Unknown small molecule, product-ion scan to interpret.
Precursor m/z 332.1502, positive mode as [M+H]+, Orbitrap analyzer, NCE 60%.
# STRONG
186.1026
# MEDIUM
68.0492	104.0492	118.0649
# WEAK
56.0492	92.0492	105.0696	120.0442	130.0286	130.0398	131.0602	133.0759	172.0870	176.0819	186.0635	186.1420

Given [M+H]+, one obtains M = 332.1502 - 1.0073 = 331.1429 Da.
Formula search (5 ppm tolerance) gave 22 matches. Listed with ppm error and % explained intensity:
C19H17N5O -1.2 ppm, 99%
C14H17F4N5 +2.8 ppm, 95%
C16H18FN5O2 -4.6 ppm, 100%
Coverage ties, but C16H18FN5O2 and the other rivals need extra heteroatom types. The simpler C19H17N5O is right (-1.2 ppm; RDBE 14).
Formulas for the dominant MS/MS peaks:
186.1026 C11H12N3+, loss of C8H6N2O
130.0286 C8H4NO+, loss of C11H14N4
118.0649 C8H8N+, loss of C11H10N4O
104.0492 C7H6N+, loss of C12H12N4O
For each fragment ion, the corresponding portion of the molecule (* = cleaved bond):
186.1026 *CCc1nnc(-c2ccccc2)n1C
130.0286 *C(=O)c1cccc(C#N)c1
104.0492 *c1cccc(C#N)c1
Output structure Cn1c(CCNC(=O)c2cccc(C#N)c2)nnc1-c1ccccc1, formula C19H17N5O.
